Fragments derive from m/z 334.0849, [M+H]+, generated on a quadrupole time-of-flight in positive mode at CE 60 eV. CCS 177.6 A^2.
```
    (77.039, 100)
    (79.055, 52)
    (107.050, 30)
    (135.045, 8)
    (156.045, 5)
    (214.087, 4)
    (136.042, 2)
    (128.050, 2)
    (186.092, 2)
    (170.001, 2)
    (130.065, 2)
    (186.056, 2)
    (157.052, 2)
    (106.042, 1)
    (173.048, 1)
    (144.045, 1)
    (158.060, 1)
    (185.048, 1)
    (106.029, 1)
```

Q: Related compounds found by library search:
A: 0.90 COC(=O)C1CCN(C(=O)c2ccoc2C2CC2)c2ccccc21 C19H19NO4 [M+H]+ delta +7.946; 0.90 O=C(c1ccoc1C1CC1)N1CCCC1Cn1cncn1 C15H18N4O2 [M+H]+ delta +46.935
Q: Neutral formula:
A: C17H16ClNO4
Q: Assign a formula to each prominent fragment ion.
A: 107.050 C7H7O+; 79.055 C6H7+; 77.039 C6H5+
Q: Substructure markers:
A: 77.039 = phenyl
Q: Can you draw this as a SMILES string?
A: O=C(Nc1cc2c(cc1Cl)OCCCO2)c1ccoc1C1CC1
Q: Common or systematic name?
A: N-(8-chloro-3,4-dihydro-2H-1,5-benzodioxepin-7-yl)-2-cyclopropylfuran-3-carboxamide
